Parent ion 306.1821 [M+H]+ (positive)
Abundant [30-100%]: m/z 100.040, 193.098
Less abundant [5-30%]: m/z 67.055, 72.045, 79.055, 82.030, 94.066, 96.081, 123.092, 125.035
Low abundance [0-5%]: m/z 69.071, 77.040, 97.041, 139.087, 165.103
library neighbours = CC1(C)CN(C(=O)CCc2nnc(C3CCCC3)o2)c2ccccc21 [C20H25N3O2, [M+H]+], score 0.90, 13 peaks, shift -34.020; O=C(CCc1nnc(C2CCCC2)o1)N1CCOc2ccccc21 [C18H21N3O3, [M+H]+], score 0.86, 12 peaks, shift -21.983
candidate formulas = C16H23N3O3 (+2.9 ppm), C15H28ClNO3 (-3.1 ppm), C11H23F4N3O2 (+7.2 ppm); 16 CHNOPSFCl formulas within 10 ppm
formula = C16H23N3O3
smiles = C(=O)(CCc1nnc(C2CCCC2)o1)N1CC(O)C2(CC2)C1
instrument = Bruker timsTOF Pro 2
collision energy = 40 eV
ccs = 180.8
